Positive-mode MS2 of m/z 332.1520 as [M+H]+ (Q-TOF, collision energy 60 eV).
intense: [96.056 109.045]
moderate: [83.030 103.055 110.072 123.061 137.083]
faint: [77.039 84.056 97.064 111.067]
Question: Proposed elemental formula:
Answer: C16H18FN5O2
Question: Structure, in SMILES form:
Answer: Cc1nnc2n1CC(C(N)=O)N(C(=O)CCc1ccc(F)cc1)C2
